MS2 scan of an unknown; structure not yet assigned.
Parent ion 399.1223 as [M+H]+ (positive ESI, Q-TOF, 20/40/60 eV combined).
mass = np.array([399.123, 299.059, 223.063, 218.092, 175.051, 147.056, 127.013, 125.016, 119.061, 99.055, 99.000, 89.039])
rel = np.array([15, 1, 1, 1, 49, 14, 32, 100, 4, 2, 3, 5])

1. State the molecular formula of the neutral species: C20H19ClN4O3
2. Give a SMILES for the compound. Cn1c(=O)[nH]c2ccc(C(=O)N3CCN(Cc4ccc(Cl)cc4)C(=O)C3)cc21
